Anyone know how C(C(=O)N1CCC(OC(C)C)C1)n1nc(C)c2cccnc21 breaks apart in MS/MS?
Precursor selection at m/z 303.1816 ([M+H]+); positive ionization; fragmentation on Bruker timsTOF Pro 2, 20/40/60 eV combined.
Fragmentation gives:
70.065:2[C4H8N+] 78.034:3[C5H4N+] 91.054:6 92.050:14[C6H6N+] 100.076:4[C5H10NO+] 102.034:5 117.058:8 118.054:7 119.061:10 129.045:5[C8H5N2+] 130.123:2[C7H16NO+] 142.123:5[C8H16NO+] 146.072:100[C8H8N3+] 261.135:12[C13H17N4O2+] 303.182:78[C16H23N4O2+]
